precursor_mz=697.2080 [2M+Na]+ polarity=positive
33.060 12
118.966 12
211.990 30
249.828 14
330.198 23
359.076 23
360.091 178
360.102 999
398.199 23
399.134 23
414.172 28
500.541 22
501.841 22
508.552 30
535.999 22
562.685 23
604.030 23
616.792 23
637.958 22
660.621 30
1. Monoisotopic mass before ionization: 337.1096
2. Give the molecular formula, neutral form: C15H19N3O4S
3. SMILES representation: COc1cc(C)ccc1-c1noc(CC2CNCCS2(=O)=O)n1
4. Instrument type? Bruker timsTOF Pro 2
5. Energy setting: 20 eV
6. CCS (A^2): 240.6
